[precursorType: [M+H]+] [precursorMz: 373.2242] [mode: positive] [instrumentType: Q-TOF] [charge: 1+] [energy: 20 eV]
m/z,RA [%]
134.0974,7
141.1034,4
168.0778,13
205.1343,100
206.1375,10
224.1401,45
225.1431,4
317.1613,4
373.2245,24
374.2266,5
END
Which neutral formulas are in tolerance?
C20H28N4O3 (+2.1 ppm), C18H33N2O4P (-2.3 ppm), C20H36O2S2 (+3.4 ppm), C15H34F2N4S2 (-6.4 ppm), C17H30ClFN6 (-9.5 ppm); 49 CHNOPSFCl formulas within 10 ppm
So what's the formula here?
C20H28N4O3
Identify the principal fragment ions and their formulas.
317.1613 C16H21N4O3+, 224.1401 C11H18N3O2+, 205.1343 C12H17N2O+, 168.0778 C7H10N3O2+, 134.0974 C9H12N+
Compound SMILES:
CCc1ccccc1NC(=O)CN(C)CC(=O)Nc1cc(C(C)(C)C)no1
Can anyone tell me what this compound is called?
N-(3-tert-butyl-1,2-oxazol-5-yl)-2-({[(2-ethylphenyl)carbamoyl]methyl}(methyl)amino)acetamide
